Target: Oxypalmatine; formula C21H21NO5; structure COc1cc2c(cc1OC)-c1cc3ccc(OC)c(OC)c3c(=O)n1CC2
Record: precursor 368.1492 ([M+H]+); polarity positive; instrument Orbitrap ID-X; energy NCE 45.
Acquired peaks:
368.149:3 353.125:34 352.118:3 338.102:100 336.123:2 335.115:3 324.123:7 310.108:5
